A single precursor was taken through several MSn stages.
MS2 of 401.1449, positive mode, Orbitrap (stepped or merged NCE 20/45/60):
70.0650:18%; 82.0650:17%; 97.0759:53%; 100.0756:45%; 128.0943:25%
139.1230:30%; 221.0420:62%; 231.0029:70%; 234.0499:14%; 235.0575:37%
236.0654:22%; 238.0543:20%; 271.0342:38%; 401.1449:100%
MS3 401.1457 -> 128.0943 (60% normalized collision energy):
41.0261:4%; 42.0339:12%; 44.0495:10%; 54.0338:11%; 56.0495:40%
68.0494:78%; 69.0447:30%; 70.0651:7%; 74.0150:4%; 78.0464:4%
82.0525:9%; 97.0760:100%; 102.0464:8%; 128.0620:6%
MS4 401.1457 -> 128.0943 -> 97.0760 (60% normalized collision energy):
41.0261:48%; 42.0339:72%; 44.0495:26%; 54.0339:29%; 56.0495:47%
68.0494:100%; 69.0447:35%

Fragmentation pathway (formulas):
C22H26ClN2OS+ -(C16H14ClS)-> C6H12N2O+ -(CH3O)-> C5H9N2+
Q: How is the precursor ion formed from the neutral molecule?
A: [M+H]+
Q: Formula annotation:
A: C22H25ClN2OS
Q: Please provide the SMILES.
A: OCCN1CCN(CCC=C2c3ccccc3Sc3ccc(Cl)cc32)CC1
Q: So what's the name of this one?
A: Zuclopenthixol
